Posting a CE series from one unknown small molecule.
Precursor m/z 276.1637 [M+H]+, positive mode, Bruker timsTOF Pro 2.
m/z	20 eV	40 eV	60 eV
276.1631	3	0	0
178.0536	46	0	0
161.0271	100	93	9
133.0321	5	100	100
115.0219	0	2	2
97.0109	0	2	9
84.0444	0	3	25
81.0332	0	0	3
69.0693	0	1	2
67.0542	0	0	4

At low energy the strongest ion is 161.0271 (C6H9O3S+), but at high energy 133.0321 (C5H9O2S+) outgrows it.
1. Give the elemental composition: C13H25NO3S
2. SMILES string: CCC(CC)(CC)NC(=O)CC1CCS(=O)(=O)C1
